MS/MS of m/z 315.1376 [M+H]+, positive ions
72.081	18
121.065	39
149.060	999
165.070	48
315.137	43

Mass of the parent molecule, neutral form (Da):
314.1300
Candidate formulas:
C14H22N2O4S (+0.9 ppm), C15H15FN6O (+3.8 ppm), C17H21F3S (-4.1 ppm), C13H25Cl2FN2O (-7.9 ppm), C12H21F3N2O2S (+8.7 ppm); 48 CHNOPSFCl formulas within 10 ppm
What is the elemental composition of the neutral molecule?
C14H22N2O4S
Annotate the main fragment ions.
149.060 C9H9O2+; 121.065 C8H9O+
Structure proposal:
CCN(CC)S(=O)(=O)N(C)Cc1ccc(C(=O)OC)cc1
MS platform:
Bruker timsTOF Pro 2
Energy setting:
20 eV
Collision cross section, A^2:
164.1
